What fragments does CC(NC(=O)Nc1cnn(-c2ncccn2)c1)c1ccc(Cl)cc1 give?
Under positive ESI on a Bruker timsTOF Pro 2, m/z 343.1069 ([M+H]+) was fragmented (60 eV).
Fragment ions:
large [over 30%]: 103.0551 [C8H7+],106.0405,188.0570 [C8H6N5O+]. medium [5 to 30%]: 77.0395 [C6H5+],79.0297 [C4H3N2+],108.0565,118.0532,132.0562,133.0513 [C6H5N4+],139.0316 [C8H8Cl+],161.0465.
Ion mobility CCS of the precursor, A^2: 183.1
